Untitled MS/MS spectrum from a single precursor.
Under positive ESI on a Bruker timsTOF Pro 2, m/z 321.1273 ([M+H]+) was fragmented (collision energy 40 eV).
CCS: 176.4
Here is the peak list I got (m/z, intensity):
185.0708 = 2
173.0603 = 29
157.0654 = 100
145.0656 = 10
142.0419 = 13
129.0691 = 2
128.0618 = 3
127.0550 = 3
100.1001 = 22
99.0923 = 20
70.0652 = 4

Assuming [M+H]+, subtracting the adduct gives 321.1273 - 1.0073 = 320.1200 Da for the neutral.
formula_candidates=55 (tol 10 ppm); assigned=C16H20N2O3S; error=+1.7 ppm; rdbe=8
Assigned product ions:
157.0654 C11H9O+, loss of C5H12N2O2S
145.0656 C10H9O+, loss of C6H12N2O2S
142.0419 C10H6O+, loss of C6H15N2O2S
100.1001 C5H12N2+, loss of C11H9O3S
99.0923 C5H11N2+, loss of C11H10O3S
Possible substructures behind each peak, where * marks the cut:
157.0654 *c1ccc2cc(OC)ccc2c1
145.0656 *Oc1ccc2cc(*)ccc2c1
142.0419 *Oc1ccc2cc(*)ccc2c1
100.1001 *N1CCN(C)CC1
Output: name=1-[(6-methoxynaphthalen-2-yl)sulfonyl]-4-methylpiperazine; formula=C16H20N2O3S; smiles=COc1ccc2cc(S(=O)(=O)N3CCN(C)CC3)ccc2c1
